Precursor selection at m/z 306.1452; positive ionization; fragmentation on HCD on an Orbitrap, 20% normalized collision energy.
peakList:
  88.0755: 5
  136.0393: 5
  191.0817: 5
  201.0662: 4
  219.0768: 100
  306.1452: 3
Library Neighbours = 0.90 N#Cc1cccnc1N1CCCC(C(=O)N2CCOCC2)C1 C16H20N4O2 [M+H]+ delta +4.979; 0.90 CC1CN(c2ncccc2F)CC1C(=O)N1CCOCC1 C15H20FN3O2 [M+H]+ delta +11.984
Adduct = [M+H]+
Neutral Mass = 305.1376
Candidate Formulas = C15H19N3O4 (+1.2 ppm), C12H20FN3O5 (-2.5 ppm), C10H20ClN7O2 (+4.0 ppm); 15 CHNOPSFCl formulas within 5 ppm
Formula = C15H19N3O4
Groups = amide, tertiary amine, morpholine, furan
Smiles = Cc1cc(C(=O)NCC(c2ccco2)N2CCOCC2)no1
